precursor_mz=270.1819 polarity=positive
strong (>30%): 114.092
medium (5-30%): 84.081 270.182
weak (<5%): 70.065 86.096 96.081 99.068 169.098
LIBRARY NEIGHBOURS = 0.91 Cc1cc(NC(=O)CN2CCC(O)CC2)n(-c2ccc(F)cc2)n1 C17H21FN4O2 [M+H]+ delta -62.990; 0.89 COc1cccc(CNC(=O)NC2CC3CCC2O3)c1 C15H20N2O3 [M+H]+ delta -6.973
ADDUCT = [M+H]+
NEUTRAL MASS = 269.1739
FORMULA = C13H23N3O3
FRAGMENTS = 114.092 C6H12NO+, 96.081 C6H10N+, 84.081 C5H10N+, 70.065 C4H8N+
SMILES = C(C(=O)NC1CCCCNC1=O)N1CCOC(C)C1
NAME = 2-(2-methylmorpholin-4-yl)-N-(2-oxoazepan-3-yl)acetamide
INSTRUMENT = Bruker timsTOF Pro 2
COLLISION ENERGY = stepped 20/40/60 eV
CCS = 166.4
